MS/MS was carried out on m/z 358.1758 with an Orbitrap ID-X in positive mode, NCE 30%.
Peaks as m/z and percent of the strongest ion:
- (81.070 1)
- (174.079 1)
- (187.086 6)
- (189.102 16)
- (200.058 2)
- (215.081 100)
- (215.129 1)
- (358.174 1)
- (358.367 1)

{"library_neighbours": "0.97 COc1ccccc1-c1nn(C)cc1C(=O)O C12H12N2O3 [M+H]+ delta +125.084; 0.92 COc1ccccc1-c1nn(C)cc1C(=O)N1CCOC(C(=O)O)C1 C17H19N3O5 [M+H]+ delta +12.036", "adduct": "[M+H]+", "neutral_mass": "357.1689", "candidate_formulas": "C19H23N3O4 (-0.9 ppm), C13H24N7O3P (+2.0 ppm), C14H23F4N3O3 (+2.7 ppm); 27 CHNOPSFCl formulas within 5 ppm", "formula": "C19H23N3O4", "rdbe": "10", "smiles": "COc1ccccc1-c1nn(C)cc1C(=O)NC1CCC(C(=O)O)CC1"}
